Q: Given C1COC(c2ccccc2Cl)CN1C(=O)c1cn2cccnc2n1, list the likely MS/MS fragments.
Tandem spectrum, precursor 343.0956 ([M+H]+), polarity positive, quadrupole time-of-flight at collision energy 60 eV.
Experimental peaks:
66.0339	6	C4H4N+
77.0386	6	C6H5+
91.0291	18
95.0486	4
106.0656	7
113.0708	4
118.0402	47	C6H4N3+
120.0445	15
122.0602	8
130.0656	7	C9H8N+
134.0604	15	C8H8NO+
135.0675	8
136.0756	3
145.0514	9	C7H5N4+
146.0353	100	C7H4N3O+
148.0762	6	C9H10NO+
149.0840	7
150.0915	8
164.1072	12	C10H14NO+
CCS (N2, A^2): 177.4
